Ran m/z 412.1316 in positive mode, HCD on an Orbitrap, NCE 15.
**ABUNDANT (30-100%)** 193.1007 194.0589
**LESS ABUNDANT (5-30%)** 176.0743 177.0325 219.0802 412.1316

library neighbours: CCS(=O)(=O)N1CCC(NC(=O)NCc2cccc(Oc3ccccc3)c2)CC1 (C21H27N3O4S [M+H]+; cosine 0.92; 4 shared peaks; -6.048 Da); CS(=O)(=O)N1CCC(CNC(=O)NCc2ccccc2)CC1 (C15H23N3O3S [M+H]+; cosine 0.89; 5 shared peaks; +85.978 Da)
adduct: [M+H]+
formula: C16H21F4N3O3S
fragments: 194.0589 C8H8F4N+, 193.1007 C7H17N2O2S+, 176.0743 C7H14NO2S+
smiles: CCS(=O)(=O)N1CCC(NC(=O)NCc2ccc(F)cc2C(F)(F)F)CC1
